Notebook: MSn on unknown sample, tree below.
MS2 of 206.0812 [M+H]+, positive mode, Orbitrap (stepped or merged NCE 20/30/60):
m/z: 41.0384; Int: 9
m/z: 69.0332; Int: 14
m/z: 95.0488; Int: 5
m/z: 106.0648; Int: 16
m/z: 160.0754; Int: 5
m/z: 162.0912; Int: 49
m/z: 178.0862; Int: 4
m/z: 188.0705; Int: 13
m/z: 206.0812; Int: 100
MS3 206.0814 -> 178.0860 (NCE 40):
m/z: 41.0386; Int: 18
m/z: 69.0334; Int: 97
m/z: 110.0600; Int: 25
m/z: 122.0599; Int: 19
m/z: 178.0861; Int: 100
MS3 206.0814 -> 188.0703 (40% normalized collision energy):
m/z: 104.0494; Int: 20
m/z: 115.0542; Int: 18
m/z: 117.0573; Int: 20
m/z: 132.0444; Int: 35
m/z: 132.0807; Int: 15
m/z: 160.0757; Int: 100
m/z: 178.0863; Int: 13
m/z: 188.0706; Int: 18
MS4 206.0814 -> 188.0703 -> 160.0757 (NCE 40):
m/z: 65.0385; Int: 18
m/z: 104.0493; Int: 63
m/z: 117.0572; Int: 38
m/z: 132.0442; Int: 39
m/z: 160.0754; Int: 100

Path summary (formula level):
C11H12NO3+ -(CO)-> C10H12NO2+
C11H12NO3+ -(H2O)-> C11H10NO2+ -(CO)-> C10H10NO+
Deduce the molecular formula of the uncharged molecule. C11H11NO3. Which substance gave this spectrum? 4-(2-Oxo-pyrrolidin-1-yl)-benzoic acid. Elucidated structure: O=C(O)c1ccc(N2CCCC2=O)cc1.
